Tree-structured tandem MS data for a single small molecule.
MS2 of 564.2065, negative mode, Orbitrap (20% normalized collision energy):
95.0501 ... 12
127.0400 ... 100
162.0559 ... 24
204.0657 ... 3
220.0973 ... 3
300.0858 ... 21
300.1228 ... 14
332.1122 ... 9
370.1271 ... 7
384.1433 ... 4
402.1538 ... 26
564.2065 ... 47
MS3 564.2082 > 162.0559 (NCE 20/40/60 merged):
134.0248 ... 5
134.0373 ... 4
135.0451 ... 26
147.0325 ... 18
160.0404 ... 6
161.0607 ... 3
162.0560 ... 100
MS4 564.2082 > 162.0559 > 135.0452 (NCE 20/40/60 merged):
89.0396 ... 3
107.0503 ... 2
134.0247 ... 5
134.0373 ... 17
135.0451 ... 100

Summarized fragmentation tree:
C27H34NO12- -(C18H26O10)-> C9H8NO2- -(CHN)-> C8H7O2-
{"adduct": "[M-H]-", "formula": "C27H35NO12", "np_class": "Alkaloids; Tyrosine alkaloids; Terpenoid tetrahydroisoquinoline alkaloids", "smiles": "C=CC1C(OC2OC(CO)C(O)C(O)C2O)OC=C(C(=O)OC)C1CC1c2cc(O)c(O)cc2CCN1C(C)=O", "name": "Ipecoside", "main_genus": "Carapichea"}
